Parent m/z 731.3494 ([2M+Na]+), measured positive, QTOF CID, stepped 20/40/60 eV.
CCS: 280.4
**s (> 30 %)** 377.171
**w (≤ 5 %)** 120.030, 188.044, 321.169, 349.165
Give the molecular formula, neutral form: C18H22N6O2
Which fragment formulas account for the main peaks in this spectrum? 377.171 C18H22N6NaO2+
Structure, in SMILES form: Cc1nc(Cn2cc(C(=O)NCC(C)(C)Cc3ccccc3)nn2)no1
What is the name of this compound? N-(2,2-dimethyl-3-phenylpropyl)-1-[(5-methyl-1,2,4-oxadiazol-3-yl)methyl]-1H-1,2,3-triazole-4-carboxamide
